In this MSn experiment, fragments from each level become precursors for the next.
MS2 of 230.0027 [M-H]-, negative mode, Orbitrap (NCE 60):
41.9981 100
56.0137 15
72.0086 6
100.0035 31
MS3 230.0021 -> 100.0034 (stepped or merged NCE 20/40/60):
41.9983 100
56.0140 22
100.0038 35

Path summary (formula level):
C9H6ClFNO3- -(C6H4ClF)-> C3H2NO3-
Composition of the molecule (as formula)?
C9H7ClFNO3
Which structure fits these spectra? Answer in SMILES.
O=C(O)CNC(=O)c1c(F)cccc1Cl
